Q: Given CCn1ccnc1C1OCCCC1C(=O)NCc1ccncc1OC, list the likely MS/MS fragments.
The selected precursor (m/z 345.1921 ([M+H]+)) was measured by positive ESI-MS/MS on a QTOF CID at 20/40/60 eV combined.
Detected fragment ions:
- Strong: 345.193 [C18H25N4O3+]; 207.114 [C11H15N2O2+]; 181.134 [C10H17N2O+]
- Medium: 135.093 [C8H11N2+]; 121.077 [C7H9N2+]; 163.124 [C10H15N2+]; 179.082 [C9H11N2O2+]; 123.057 [C6H7N2O+]; 111.045 [C6H7O2+]; 107.061 [C6H7N2+]
- Weak: 133.077 [C8H9N2+]; 161.108 [C10H13N2+]
